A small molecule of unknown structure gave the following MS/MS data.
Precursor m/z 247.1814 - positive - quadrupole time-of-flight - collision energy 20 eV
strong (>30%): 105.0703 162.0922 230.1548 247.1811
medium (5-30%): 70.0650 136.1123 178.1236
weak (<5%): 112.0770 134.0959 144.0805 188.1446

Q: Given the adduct [M+H]+, what is the neutral mass? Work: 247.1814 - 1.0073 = 246.1741 Da.
There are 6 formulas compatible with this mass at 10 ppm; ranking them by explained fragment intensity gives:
C15H22N2O +3.7 ppm, 98%
C8H19FN8 +10.0 ppm, 45%
C12H23FN2O2 -0.9 ppm, 5%
Evidence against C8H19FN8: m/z 162.0922 is matched only by C10H12NO+ from C15H22N2O.
Most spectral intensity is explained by C15H22N2O; it sits at +3.7 ppm with RDBE 6.
So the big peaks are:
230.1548 C15H20NO+, loss of ammonia (H3N)
178.1236 C11H16NO+, loss of C4H7N
162.0922 C10H12NO+, loss of C5H11N
136.1123 C9H14N+, loss of C6H9NO
105.0703 C8H9+, loss of C7H14N2O
70.0650 C4H8N+, loss of C11H15NO
Substructures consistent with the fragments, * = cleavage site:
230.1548 *C1(CC(=O)N(C)CCc2ccccc2)CCC1
178.1236 *CC(=O)N(C)CCc1ccccc1
162.0922 *C(=O)N(C)CCc1ccccc1
136.1123 *N(C)CCc1ccccc1
Pretty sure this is CN(CCc1ccccc1)C(=O)CC1(N)CCC1 - formula checks out as C15H22N2O.
